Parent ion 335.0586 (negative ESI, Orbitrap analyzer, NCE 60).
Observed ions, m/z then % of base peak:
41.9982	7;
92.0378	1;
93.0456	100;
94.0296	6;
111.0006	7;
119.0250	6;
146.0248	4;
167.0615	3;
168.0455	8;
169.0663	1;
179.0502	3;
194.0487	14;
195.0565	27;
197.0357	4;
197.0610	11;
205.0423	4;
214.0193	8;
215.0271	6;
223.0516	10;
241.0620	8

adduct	[M-H]-
formula	C19H13ClN2O2
smiles	O=C(Nc1ccncc1)c1ccccc1C(=O)c1ccc(Cl)cc1
